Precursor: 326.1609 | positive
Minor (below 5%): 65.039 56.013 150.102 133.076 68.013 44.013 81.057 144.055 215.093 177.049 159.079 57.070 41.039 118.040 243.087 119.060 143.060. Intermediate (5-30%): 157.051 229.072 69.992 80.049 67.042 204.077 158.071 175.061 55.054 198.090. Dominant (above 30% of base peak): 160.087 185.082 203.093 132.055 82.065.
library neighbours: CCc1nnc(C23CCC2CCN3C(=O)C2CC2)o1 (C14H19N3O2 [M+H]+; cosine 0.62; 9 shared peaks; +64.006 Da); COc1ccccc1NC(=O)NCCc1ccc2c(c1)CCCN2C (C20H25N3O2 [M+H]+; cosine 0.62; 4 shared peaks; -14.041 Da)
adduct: [M+H]+
formula: C17H19N5O2
fragments: 203.093 C10H11N4O+; 185.082 C10H9N4+; 160.087 C9H10N3+
smiles: c1(C(=O)Nc2cc(C(C)(C)C)no2)ccc2nc(C3CC3)cn2n1
instrument: Orbitrap ID-X
collision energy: NCE 60%
